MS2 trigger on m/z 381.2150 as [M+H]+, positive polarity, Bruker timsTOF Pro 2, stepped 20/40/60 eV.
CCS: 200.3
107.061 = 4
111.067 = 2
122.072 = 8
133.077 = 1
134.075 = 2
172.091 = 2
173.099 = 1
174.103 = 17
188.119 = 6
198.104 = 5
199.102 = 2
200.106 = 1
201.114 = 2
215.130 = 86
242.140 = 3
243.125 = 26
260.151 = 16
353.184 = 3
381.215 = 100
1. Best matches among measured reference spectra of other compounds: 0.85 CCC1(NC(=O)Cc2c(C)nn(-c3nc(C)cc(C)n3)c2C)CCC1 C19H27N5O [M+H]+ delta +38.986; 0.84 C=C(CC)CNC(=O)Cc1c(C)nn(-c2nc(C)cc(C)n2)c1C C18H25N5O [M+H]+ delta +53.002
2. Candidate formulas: C19H24N8O (+1.1 ppm), C19H32N4S2 (+2.3 ppm), C16H34ClN4O2P (-8.1 ppm); 52 CHNOPSFCl formulas within 10 ppm
3. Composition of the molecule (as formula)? C19H24N8O
4. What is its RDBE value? 12
5. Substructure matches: amide, pyrazole, pyrimidine
6. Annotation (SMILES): Cc1cc(C)nc(-n2nc(C)c(CC(=O)NC3(c4nnc[nH]4)CCC3)c2C)n1
